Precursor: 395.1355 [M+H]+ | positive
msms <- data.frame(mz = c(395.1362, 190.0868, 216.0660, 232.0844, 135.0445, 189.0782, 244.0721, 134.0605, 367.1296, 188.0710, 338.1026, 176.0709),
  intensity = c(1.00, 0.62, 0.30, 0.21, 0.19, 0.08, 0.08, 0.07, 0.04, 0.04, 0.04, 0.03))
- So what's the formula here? C20H18N4O5
- Which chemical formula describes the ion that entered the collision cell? C20H19N4O5+
- Resolved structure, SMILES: Cc1c(C(=O)NCc2ccc(C(=O)O)cc2)nnn1-c1ccc2c(c1)OCCO2
- Common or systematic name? 4-({[1-(2,3-dihydro-1,4-benzodioxin-6-yl)-5-methyl-1H-1,2,3-triazol-4-yl]formamido}methyl)benzoic acid
- Instrument: Bruker timsTOF Pro 2
- Collision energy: 20 eV
- CCS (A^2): 202.2
